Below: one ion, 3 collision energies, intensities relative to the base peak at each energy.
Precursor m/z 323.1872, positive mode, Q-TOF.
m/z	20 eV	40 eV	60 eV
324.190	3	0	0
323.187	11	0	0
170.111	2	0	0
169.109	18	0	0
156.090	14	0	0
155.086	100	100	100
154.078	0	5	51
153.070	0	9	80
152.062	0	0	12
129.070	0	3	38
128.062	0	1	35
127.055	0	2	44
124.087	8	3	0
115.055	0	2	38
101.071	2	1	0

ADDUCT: [M+H]+
FORMULA: C19H22N4O
SMILES: CC(NC(=O)CNCCn1cccn1)c1cccc2ccccc12
